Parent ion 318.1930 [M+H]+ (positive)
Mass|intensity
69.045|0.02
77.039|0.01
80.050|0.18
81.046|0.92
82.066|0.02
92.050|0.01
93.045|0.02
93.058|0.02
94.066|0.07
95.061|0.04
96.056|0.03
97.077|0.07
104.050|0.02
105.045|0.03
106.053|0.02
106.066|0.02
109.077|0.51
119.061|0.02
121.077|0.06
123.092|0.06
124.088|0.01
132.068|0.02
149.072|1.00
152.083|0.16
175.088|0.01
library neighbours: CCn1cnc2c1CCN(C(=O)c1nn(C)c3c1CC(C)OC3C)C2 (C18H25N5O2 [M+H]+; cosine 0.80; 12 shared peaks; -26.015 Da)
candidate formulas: C16H23N5O2 (+1.7 ppm), C16H31NOS2 (+3.2 ppm), C13H27N5O2S (-8.9 ppm), C11H21F2N9 (-9.7 ppm); 15 CHNOPSFCl formulas within 10 ppm
formula: C16H23N5O2
rdbe: 8
smiles: c12nn(C)c(C(=O)NCc3cncn3CC)c1CC(C)OC2C
instrument: Bruker timsTOF Pro 2
collision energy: 60 eV
ccs: 186.8
